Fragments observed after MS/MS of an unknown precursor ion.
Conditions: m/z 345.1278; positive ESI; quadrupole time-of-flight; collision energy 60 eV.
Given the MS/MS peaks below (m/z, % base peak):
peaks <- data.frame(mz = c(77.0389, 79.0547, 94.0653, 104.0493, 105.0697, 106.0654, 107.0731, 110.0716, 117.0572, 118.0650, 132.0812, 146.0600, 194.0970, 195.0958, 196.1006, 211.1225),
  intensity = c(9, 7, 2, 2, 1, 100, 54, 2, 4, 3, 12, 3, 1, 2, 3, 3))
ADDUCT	[M+H]+
PRECURSOR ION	C18H21N2O3S+
FRAGMENTS	132.0812 C9H10N+, 107.0731 C7H9N+, 106.0654 C7H8N+
FORMULA	C18H20N2O3S
SMILES	CC(=O)N1CCCc2ccc(S(=O)(=O)Nc3ccc(C)cc3)cc21
NAME	1-acetyl-N-(4-methylphenyl)-1,2,3,4-tetrahydroquinoline-7-sulfonamide
